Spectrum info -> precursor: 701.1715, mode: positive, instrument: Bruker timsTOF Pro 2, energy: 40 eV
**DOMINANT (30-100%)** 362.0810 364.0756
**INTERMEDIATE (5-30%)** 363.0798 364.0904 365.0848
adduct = [2M+Na]+
neutral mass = 339.0898
formula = C14H15ClFN5O2
rdbe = 9
